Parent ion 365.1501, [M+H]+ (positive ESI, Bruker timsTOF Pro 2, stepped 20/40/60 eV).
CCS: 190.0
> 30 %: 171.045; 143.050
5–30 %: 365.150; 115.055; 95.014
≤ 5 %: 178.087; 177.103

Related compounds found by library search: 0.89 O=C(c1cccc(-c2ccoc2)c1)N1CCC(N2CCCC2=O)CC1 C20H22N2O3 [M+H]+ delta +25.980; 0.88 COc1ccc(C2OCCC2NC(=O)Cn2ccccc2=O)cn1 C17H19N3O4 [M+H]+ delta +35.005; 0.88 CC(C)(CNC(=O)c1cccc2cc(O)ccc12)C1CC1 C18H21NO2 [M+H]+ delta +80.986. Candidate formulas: C21H20N2O4 (+1.4 ppm), C13H24F4N2O3S (-4.3 ppm), C11H26FN2O8P (+4.8 ppm), C18H30Cl2OS (+9.3 ppm); 99 CHNOPSFCl formulas within 10 ppm. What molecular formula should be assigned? C21H20N2O4. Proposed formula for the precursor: C21H21N2O4+. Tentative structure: O=C(NC1CCN(C(=O)c2ccco2)CC1)c1cc(O)c2ccccc2c1.
